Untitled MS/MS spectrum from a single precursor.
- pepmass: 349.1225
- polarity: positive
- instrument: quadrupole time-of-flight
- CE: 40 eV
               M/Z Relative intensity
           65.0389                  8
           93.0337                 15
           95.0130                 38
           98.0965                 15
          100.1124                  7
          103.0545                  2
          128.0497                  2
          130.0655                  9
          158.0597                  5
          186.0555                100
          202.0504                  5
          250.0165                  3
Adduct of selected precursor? [M+H]+
Proposed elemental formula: C17H20N2O4S
Compound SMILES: S(=O)(=O)(c1ccc(NC(=O)c2ccco2)cc1)N1CCC(C)CC1
